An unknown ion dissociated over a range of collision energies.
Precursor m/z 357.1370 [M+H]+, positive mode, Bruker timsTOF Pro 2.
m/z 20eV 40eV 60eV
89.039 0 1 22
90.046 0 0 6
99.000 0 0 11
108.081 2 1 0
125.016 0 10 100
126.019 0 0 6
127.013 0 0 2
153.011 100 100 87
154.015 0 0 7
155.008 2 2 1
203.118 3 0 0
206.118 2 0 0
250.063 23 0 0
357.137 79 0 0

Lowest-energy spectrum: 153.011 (C8H6ClO+) on top. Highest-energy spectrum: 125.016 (C7H6Cl+) on top.
Assigned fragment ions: 250.063 C13H13ClNO2+; 153.011 C8H6ClO+; 125.016 C7H6Cl+; 89.039 C7H5+
Provide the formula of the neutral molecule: C20H21ClN2O2
Suggested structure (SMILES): Cc1ccc(C(=O)N2CCC(C(=O)N(C)c3ccccc3)C2)c(Cl)c1
